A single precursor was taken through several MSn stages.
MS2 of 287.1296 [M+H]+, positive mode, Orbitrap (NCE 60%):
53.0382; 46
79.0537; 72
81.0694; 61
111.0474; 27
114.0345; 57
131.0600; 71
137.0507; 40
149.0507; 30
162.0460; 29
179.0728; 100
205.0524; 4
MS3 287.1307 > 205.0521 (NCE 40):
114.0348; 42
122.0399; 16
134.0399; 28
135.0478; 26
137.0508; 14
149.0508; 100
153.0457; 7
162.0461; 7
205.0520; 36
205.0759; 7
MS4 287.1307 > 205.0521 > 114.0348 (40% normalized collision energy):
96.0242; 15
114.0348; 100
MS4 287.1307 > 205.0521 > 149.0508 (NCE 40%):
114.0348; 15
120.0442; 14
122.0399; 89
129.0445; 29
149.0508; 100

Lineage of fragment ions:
C15H16FN4O+ -(C6H10)-> C9H6FN4O+ -(CN2O)-> C8H6FN2+
Provide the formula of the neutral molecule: C15H15FN4O. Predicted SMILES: O=C(Nc1ccn(-c2ncccc2F)n1)C1CC12CCC2.
